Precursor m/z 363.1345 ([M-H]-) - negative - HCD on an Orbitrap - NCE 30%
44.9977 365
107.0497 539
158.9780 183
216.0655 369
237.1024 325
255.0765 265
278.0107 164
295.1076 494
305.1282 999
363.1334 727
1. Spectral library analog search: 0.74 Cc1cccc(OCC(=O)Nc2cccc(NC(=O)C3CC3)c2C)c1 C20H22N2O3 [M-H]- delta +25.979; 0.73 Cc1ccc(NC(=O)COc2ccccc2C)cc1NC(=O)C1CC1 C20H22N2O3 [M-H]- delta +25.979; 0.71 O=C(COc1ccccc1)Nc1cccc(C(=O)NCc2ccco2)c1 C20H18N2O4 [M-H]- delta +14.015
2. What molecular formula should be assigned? C21H20N2O4
3. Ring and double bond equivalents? 13
4. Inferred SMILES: c1cc(NC(=O)COc2ccc(C)cc2)cc(C)c1NC(=O)c1ccco1
